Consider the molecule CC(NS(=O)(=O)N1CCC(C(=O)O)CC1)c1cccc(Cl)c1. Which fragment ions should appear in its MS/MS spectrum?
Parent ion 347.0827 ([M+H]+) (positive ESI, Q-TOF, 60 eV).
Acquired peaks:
strong [above 30% of base peak]: [103.055 [C8H7+] 84.082 [C5H10N+]]
medium [5-30%]: [164.038 [C5H10NO3S+] 139.032 [C6H7N2S+] 112.077 [C6H10NO+] 82.066 [C5H8N+] 77.040 [C6H5+]]
weak [below 5%]: [102.047 [C8H6+] 94.067]
CCS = 169.3
